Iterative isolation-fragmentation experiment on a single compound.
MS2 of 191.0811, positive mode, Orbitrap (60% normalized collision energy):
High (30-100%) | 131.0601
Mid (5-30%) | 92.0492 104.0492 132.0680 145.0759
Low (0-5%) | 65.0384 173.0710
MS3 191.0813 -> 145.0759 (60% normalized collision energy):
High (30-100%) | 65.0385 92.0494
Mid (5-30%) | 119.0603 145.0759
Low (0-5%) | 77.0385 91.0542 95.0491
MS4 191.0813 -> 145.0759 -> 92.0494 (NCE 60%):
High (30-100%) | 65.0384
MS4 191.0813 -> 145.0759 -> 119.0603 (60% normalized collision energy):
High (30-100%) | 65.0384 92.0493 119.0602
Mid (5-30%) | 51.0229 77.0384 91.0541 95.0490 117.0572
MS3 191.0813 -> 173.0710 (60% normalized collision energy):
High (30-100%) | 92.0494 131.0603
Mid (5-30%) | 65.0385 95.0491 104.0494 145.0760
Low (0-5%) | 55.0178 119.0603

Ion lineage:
C10H11N2O2+ -(CH2O2)-> C9H9N2+ -(C3H3N)-> C6H6N+
C10H11N2O2+ -(CH2O2)-> C9H9N2+ -(C2H2)-> C7H7N2+
C10H11N2O2+ -(H2O)-> C10H9N2O+
Adduct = [M+H]+
Formula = C10H10N2O2
Smiles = O=C(O)CCc1nc2ccccc2[nH]1
Name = Procodazole
